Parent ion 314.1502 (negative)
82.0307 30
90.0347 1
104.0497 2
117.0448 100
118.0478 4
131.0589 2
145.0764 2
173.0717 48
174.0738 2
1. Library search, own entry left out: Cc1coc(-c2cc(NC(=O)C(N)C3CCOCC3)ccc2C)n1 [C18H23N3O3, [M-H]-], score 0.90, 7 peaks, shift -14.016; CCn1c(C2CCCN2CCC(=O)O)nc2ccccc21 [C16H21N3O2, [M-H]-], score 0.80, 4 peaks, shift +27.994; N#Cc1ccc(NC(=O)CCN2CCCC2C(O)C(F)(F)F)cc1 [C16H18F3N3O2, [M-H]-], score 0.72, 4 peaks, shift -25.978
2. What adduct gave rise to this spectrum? [M-H]-
3. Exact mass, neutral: 315.1583
4. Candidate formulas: C17H21N3O3 (-2.6 ppm), C10H21N9OS (-4.8 ppm), C10H27ClN5O2P (-5.1 ppm), C18H19F2N3 (+8.8 ppm); 31 CHNOPSFCl formulas within 10 ppm
5. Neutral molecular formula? C17H21N3O3
6. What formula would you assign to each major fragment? 173.0717 C10H9N2O-; 82.0307 C4H4NO-
7. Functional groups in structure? amide; primary amine; benzene ring
8. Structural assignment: C1(CN)(C(=O)Nc2cccc(-c3ncc(C)o3)c2)CCCOC1
9. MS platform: Bruker timsTOF Pro 2
10. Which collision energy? 60 eV
11. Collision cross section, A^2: 183.1
